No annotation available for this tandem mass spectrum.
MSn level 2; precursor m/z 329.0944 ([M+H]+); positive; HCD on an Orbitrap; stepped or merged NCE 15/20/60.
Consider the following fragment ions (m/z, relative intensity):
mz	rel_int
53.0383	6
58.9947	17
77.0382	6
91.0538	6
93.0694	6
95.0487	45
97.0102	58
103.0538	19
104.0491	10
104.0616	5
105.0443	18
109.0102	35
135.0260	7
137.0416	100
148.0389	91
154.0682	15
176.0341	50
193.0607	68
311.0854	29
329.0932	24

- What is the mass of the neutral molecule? 328.0882
- Precursor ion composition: C17H17N2O3S+
- Major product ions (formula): 193.0607 C9H9N2O3+, 176.0341 C9H6NO3+, 148.0389 C8H6NO2+, 137.0416 C8H9S+, 97.0102 C5H5S+
- Which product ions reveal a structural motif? 77.0382 = phenyl
- Deduce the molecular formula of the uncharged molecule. C17H16N2O3S
- Functional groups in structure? amide, benzene ring, thiophene
- Predicted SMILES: O=C(Cn1c(=O)oc2ccccc21)NCC1(c2ccsc2)CC1
